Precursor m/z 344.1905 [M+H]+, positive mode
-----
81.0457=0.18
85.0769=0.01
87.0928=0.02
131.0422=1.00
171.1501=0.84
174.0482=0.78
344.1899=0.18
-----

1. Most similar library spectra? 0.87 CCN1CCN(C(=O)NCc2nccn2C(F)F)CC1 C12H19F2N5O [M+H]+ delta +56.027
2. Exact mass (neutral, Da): 343.1820
3. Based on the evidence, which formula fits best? C15H23F2N5O2
4. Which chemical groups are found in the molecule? amide; urea; piperazine; imidazole
5. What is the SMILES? CC(C)(C)C(=O)N1CCN(C(=O)NCc2nccn2C(F)F)CC1
6. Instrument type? Bruker timsTOF Pro 2
7. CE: 20/40/60 eV combined
8. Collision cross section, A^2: 171.1
